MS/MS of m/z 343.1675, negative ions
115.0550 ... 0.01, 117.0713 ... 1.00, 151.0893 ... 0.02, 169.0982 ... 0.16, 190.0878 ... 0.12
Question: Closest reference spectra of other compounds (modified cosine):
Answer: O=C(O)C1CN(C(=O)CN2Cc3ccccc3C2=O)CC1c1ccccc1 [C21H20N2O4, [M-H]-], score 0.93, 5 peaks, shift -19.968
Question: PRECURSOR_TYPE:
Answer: [M-H]-
Question: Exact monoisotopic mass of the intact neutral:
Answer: 344.1736
Question: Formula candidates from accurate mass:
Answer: C15H31F2O2PS (-0.8 ppm), C22H23F3 (-1.2 ppm), C19H24N2O4 (+3.4 ppm), C24H24O2 (-8.3 ppm); 52 CHNOPSFCl formulas within 10 ppm
Question: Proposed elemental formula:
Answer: C19H24N2O4
Question: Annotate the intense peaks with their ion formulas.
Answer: 190.0878 C11H12NO2-; 169.0982 C8H13N2O2-; 117.0713 C9H9-
Question: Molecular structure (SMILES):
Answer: O=C(O)C1CN(C(=O)CN2CCCCCC2=O)CC1c1ccccc1
Question: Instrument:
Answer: Bruker timsTOF Pro 2
Question: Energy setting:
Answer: 40 eV
Question: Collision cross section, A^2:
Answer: 185.1
